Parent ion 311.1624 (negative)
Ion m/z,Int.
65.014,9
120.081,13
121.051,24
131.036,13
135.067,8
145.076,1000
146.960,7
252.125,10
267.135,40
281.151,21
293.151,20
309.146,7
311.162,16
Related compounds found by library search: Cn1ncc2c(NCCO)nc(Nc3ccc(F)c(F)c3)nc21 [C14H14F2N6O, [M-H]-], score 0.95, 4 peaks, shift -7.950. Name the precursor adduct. [M-H]-. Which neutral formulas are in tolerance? C12H25FN2O6 (0.0 ppm), C16H20N6O (-0.6 ppm), C13H26F2N2O2S (+4.4 ppm); 15 CHNOPSFCl formulas within 5 ppm. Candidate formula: C16H20N6O. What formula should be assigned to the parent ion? C16H19N6O-. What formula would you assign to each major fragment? 267.135 C14H15N6-. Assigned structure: Cc1cc(C)cc(Nc2nc(NCCO)c3cnn(C)c3n2)c1. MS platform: Orbitrap ID-X. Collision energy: 45% (normalized).
